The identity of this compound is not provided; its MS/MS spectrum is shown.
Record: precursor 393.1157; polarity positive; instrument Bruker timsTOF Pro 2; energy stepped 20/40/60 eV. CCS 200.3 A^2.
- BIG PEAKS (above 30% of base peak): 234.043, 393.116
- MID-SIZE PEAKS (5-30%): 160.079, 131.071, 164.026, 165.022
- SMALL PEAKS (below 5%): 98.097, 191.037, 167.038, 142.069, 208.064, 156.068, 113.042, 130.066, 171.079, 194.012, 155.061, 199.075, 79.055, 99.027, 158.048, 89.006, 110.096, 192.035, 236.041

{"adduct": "[M+H]+", "formula": "C18H21ClN4O2S", "smiles": "Cc1cc(NC(=O)N2CCC3CCC(C2)S3=O)nn1-c1cccc(Cl)c1"}
